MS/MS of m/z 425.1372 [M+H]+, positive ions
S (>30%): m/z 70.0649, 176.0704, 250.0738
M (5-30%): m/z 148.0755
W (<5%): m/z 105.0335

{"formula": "C22H21ClN4O3", "fragments": "250.0738 C12H13ClN3O+, 176.0704 C10H10NO2+, 148.0755 C9H10NO+, 70.0649 C4H8N+", "rdbe": "14", "smiles": "N1(C(=O)C(C)NC(=O)c2ccccc2)CCCC1c1nc(-c2cccc(Cl)c2)no1", "name": "N-(1-{2-[3-(3-CHLOROPHENYL)-1,2,4-OXADIAZOL-5-YL]PYRROLIDIN-1-YL}-1-OXOPROPAN-2-YL)BENZAMIDE", "instrument": "Orbitrap ID-X", "collision_energy": "15% (normalized)"}
